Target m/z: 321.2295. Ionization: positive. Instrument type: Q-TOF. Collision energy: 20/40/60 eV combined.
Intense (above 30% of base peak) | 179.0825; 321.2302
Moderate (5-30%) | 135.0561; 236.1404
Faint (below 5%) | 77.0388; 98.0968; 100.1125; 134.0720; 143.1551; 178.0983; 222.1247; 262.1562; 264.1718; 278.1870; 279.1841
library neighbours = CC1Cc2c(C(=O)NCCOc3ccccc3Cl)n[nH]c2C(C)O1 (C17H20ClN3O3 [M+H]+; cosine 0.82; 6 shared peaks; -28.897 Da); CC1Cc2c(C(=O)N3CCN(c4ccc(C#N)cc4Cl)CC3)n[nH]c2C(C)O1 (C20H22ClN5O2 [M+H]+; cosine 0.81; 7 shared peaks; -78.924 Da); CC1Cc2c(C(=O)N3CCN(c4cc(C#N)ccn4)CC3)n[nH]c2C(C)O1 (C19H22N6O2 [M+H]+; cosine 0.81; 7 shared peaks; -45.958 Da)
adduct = [M+H]+
candidate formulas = C10H28N10S (+1.0 ppm), C15H33N2O3P (-2.0 ppm), C17H28N4O2 (+3.1 ppm), C10H25FN10O (+7.9 ppm), C22H28N2 (-9.4 ppm); 12 CHNOPSFCl formulas within 10 ppm
formula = C17H28N4O2
groups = amide, tertiary amine, pyrazole
smiles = CC1Cc2c(C(=O)N3CCCN(C(C)C)CC3)n[nH]c2C(C)O1
